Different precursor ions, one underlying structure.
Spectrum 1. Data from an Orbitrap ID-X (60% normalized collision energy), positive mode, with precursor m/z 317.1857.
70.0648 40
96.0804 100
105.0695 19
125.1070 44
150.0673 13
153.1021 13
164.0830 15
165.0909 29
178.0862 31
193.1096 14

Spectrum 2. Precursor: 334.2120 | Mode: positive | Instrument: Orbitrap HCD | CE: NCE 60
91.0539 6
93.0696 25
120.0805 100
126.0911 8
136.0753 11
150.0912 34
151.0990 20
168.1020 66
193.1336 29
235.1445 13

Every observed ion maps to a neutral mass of 316.1784 from 317.1857 as [M+H]+, 316.1782 from 334.2120 as [M+NH4]+.
- Formula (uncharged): C18H24N2O3
- Major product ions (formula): from the [M+H]+ precursor, 178.0862 C10H12NO2+, 165.0909 C10H13O2+, 125.1070 C7H13N2+, 96.0804 C6H10N+, 70.0648 C4H8N+
- Suggested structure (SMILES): COc1cc2c(cc1OC)CN(C1CCN(C3CC3)C1=O)CC2
